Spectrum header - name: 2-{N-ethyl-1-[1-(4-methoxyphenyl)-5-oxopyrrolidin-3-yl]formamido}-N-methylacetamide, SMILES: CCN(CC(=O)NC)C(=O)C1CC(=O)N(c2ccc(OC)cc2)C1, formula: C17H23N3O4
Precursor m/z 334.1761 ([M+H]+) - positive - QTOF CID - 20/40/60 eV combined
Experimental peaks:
>30%: [136.076 [C8H10NO+],275.139 [C15H19N2O3+],303.134 [C16H19N2O4+]]
5-30%: [112.076 [C6H10NO+],121.052 [C7H7NO+],149.048 [C8H7NO2+],150.092 [C9H12NO+],190.087 [C11H12NO2+],199.108 [C9H15N2O3+]]
<5%: [108.057,168.066 [C8H10NO3+],334.177 [C17H24N3O4+]]
